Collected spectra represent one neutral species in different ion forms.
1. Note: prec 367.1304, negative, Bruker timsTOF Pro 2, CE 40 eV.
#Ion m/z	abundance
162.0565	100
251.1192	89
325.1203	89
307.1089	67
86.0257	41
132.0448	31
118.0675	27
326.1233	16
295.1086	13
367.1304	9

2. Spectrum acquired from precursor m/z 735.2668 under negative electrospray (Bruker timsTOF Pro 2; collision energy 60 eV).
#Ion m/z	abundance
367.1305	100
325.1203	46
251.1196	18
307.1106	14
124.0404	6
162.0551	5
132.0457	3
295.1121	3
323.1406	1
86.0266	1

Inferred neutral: 368.1377 from 367.1304 as [M-H]-; 368.1370 from 735.2668 as [2M-H]-
Identify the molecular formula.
C20H20N2O5
Main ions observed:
from the [M-H]- precursor, 325.1203 C18H17N2O4-; 307.1089 C18H15N2O3-; 251.1192 C16H15N2O-; 162.0565 C9H8NO2-; 86.0257 C3H4NO2-
Structural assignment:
C(COC(C)=O)c1cccc(NC(=O)c2cccc(N3CCOC3=O)c2)c1
